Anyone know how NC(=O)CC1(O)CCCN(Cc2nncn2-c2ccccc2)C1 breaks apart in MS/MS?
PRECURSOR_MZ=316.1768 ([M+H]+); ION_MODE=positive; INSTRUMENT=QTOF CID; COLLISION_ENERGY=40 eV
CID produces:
{82.066, 65} (C5H8N+), {96.081, 97} (C6H10N+), {108.082, 86} (C7H10N+), {110.061, 28} (C6H8NO+), {110.097, 59} (C7H12N+), {112.077, 277} (C6H10NO+), {119.050, 30}, {124.077, 126} (C7H10NO+), {136.077, 421} (C8H10NO+), {141.104, 105} (C7H13N2O+),
{142.087, 39} (C7H12NO2+), {146.072, 24} (C8H8N3+), {153.103, 489} (C8H13N2O+), {154.088, 35} (C8H12NO2+), {171.114, 999} (C8H15N2O2+)
